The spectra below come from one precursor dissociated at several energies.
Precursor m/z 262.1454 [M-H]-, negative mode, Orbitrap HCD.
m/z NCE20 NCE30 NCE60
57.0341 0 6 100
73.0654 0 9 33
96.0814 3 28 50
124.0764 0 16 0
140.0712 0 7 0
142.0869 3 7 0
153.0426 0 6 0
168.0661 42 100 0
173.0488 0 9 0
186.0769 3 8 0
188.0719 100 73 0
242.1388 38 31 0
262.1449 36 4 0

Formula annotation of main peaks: 242.1388 C12H20NO4-; 168.0661 C8H10NO3-; 124.0764 C7H10NO-; 96.0814 C6H10N-; 73.0654 C4H9O-; 57.0341 C3H5O-. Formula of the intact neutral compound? C12H22FNO4. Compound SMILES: CN(C(=O)OC(C)(C)C)C(CC(C)(C)F)C(=O)O.
